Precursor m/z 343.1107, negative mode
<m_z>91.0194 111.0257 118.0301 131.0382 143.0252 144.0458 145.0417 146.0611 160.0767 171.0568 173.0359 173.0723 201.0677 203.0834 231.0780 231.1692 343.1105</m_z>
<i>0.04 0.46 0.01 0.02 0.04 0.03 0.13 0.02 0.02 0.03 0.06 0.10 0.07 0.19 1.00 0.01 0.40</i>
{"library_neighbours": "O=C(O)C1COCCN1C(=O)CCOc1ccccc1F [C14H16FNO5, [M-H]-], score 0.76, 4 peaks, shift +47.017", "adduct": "[M-H]-", "formula": "C18H17FN2O4", "precursor_ion": "C18H16FN2O4-", "fragments": "231.0780 C12H11N2O3-; 173.0723 C10H9N2O-; 111.0257 C6H4FO-", "groups": "amide; lactam; benzene ring; aryl fluoride", "smiles": "C(C)(COc1cccc(F)c1)NC(=O)c1cccc2c1OCC(=O)N2", "name": "N-[1-(3-fluorophenoxy)propan-2-yl]-3-oxo-3,4-dihydro-2H-1,4-benzoxazine-8-carboxamide", "instrument": "Bruker timsTOF Pro 2", "collision_energy": "stepped 20/40/60 eV", "ccs": "187.8"}
